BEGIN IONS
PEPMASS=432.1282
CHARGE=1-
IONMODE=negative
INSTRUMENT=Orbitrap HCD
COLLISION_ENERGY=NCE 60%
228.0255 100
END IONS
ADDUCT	[M+Cl]-
NEUTRAL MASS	397.1589
CANDIDATE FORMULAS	C17H21F6N3O (-0.2 ppm), C9H26ClF2N9O2S (+0.3 ppm), C16H23N5O7 (-2.4 ppm); 54 CHNOPSFCl formulas within 5 ppm
FORMULA	C17H21F6N3O
GROUPS	tertiary amine; urea; benzene ring; trifluoromethyl
SMILES	CN(C)C1CCCCC1NC(=O)Nc1cc(C(F)(F)F)cc(C(F)(F)F)c1
